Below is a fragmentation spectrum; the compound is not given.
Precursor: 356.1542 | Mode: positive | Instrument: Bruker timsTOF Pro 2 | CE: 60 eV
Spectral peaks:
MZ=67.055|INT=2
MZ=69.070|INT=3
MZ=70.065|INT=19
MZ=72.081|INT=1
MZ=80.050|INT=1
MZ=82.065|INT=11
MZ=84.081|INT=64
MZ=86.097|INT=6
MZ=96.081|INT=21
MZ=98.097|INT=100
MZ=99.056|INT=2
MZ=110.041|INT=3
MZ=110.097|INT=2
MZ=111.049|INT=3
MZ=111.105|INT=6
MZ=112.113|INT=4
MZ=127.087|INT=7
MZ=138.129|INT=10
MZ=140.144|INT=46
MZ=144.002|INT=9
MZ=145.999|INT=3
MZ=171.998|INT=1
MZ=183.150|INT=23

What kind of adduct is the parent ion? [M+H]+
Proposed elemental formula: C17H23ClFN3O2
Inferred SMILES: CCCCN1CCC(NC(=O)C(=O)Nc2ccc(F)cc2Cl)CC1
Name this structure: N-(1-butylpiperidin-4-yl)-N'-(2-chloro-4-fluorophenyl)ethanediamide
